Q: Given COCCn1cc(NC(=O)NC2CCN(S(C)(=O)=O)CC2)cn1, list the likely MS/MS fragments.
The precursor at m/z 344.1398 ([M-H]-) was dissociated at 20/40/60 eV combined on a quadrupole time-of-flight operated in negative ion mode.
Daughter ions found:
344.135: 12 / 203.056: 23 / 203.050: 92 / 203.045: 22 / 177.069: 35 / 147.025: 13 / 147.021: 10 / 93.997: 6 / 81.034: 14 / 78.986: 100 / 63.963: 7
